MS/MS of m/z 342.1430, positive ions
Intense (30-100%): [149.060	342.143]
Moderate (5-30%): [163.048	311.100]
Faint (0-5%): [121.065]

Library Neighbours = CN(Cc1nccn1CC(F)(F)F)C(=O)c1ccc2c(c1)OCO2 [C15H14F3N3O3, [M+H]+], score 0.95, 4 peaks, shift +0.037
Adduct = [M+H]+
Formula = C16H18F3N3O2
Smiles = COc1cc(C(=O)N(C)Cc2nccn2CC(F)(F)F)ccc1C
Instrument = Bruker timsTOF Pro 2
Collision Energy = 20 eV
Ccs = 178.6
